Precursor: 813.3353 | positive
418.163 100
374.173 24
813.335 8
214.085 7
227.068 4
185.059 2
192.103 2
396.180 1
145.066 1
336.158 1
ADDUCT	[2M+Na]+
NEUTRAL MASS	395.1733
FORMULA	C23H25NO5
SMILES	COc1cc2c(cc1OC)C(CC(=O)O)N(C(=O)c1ccc3c(c1)CCC3)CC2
INSTRUMENT	Bruker timsTOF Pro 2
COLLISION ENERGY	20/40/60 eV combined
CCS	280.3
